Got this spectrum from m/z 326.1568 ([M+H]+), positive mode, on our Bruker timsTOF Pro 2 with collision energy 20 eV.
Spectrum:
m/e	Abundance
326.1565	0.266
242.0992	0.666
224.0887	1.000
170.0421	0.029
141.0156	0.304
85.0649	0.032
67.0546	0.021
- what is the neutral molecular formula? C17H21F2NO3
- Functional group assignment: amide, benzene ring, piperidine, aryl fluoride
- Candidate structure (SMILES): c1(F)c(F)cccc1C(=O)N1CCC(OC2CCOCC2)CC1
